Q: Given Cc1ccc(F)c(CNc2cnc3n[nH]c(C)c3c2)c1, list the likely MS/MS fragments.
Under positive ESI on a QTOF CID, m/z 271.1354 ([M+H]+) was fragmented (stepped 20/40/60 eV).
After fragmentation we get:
mz,intensity,formula
77.0387,54,C6H5+
107.0484,57,
120.0568,155,C6H6N3+
121.0638,242,
123.0610,256,C8H8F+
148.0750,451,C7H8N4+
271.1361,999,C15H16FN4+
